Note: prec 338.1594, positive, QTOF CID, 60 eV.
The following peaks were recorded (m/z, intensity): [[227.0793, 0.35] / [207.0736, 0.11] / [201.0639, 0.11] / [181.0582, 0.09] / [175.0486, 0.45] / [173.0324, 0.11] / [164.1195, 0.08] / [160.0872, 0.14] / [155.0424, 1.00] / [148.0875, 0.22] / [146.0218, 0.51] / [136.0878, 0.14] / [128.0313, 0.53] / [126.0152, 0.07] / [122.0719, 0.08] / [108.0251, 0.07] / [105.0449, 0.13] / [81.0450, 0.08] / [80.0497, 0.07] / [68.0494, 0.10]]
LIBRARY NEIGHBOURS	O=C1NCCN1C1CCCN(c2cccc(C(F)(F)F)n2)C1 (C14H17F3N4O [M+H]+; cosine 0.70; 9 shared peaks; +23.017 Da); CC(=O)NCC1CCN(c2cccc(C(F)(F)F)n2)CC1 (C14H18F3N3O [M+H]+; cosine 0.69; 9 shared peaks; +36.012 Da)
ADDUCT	[M+H]+
CANDIDATE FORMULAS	C16H18F3N5 (+2.1 ppm), C21H23NOS (+6.2 ppm), C13H24F5NOS (+6.7 ppm), C12H25Cl2N7 (-8.1 ppm); 37 CHNOPSFCl formulas within 10 ppm
FORMULA	C16H18F3N5
FRAGMENTS	155.0424 C7H5F2N2+; 146.0218 C6H3F3N+; 128.0313 C6H4F2N+
SMILES	FC(F)(F)c1cccc(N2CCC(c3n[nH]c(C4CC4)n3)CC2)n1
